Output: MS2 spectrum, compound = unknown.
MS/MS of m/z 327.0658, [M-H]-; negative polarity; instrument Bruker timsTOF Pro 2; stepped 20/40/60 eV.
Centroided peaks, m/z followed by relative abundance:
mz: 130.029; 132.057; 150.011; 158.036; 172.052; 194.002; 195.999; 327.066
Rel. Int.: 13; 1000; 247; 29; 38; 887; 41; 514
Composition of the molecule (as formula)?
C16H13ClN4O2
Identified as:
N-(1H-1,3-benzodiazol-2-yl)-2-[(3-chlorophenyl)formamido]acetamide
Suggested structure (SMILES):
O=C(CNC(=O)c1cccc(Cl)c1)Nc1nc2ccccc2[nH]1
